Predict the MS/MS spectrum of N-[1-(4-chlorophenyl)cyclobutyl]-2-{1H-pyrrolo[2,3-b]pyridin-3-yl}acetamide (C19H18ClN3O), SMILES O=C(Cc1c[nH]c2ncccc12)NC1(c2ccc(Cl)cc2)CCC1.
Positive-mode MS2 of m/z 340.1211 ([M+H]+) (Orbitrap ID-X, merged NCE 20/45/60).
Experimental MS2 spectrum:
131.060 = 100 [C8H7N2+]
132.068 = 85 [C8H8N2+]
154.042 = 4 [C8H9ClN+]
159.055 = 35 [C9H7N2O+]
176.082 = 8 [C9H10N3O+]
312.090 = 29 [C17H15ClN3O+]
340.121 = 81 [C19H19ClN3O+]
